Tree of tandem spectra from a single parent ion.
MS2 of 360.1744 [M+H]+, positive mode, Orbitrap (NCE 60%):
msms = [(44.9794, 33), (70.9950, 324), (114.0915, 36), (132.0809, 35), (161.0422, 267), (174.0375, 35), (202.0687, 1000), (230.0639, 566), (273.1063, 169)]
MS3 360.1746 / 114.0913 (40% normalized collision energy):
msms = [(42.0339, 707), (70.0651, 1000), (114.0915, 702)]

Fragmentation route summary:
C19H26N3O2S+, minus C13H14N2OS gives C6H12NO+
Give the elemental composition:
C19H25N3O2S
Annotation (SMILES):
CCc1ccc(-c2nc(C)c(C(=O)NCCN3CCOCC3)s2)cc1
